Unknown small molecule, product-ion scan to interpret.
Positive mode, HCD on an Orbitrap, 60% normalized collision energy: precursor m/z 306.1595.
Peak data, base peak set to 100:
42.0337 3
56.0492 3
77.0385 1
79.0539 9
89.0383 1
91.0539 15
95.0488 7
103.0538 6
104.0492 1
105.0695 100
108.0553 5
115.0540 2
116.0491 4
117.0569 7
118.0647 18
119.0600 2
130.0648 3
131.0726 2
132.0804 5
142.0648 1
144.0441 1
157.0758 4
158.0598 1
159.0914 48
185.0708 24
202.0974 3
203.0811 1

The [M+H]+ assignment implies a neutral mass of 306.1595 - 1.0073 = 305.1522 Da.
Candidate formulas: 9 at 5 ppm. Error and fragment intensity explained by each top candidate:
C9H17F2N9O -0.6 ppm, 96%
C19H19N3O -1.9 ppm, 100%
C14H19F4N3 +2.3 ppm, 64%
C11H21ClFN7 -2.9 ppm, 63%
C12H16FN9 +3.1 ppm, 87%
The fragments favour C19H19N3O (-1.9 ppm; RDBE 12).
Proposed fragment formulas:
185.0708 C11H9N2O+, loss of C8H11N
159.0914 C10H11N2+, loss of C9H9NO
118.0647 C8H8N+, loss of C11H12N2O
117.0569 C8H7N+, loss of C11H13N2O
105.0695 C8H9+, loss of C11H11N3O
91.0539 C7H7+, loss of C12H13N3O; benzyl/tropylium
79.0539 C6H7+, loss of C13H13N3O
Substructures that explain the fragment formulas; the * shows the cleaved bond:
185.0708 *C(=O)c1cc(C)nn1-c1ccccc1
159.0914 *c1cc(C)nn1-c1ccccc1
118.0647 *NC(C)c1ccccc1
105.0695 *C(C)c1ccccc1
The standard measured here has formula C19H19N3O and structure Cc1cc(C(=O)NC(C)c2ccccc2)n(-c2ccccc2)n1.
